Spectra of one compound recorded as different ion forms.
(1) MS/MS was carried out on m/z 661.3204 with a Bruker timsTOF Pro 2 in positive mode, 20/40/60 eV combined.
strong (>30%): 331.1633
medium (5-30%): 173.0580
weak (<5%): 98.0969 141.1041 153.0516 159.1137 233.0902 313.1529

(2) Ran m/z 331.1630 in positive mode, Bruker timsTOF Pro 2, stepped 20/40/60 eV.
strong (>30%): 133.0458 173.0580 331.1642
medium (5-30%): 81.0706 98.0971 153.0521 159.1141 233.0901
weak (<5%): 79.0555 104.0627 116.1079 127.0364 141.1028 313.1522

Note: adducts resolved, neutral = 330.1566 from 661.3204 as [2M+H]+, 330.1557 from 331.1630 as [M+H]+.
FORMULA: C16H21F3N2O2
FRAGMENTS: from the [2M+H]+ precursor, 331.1633 C16H22F3N2O2+; 159.1137 C7H15N2O2+
SMILES: C(C)(NC(=O)NC1CCC(O)CC1)c1ccc(C(F)(F)F)cc1
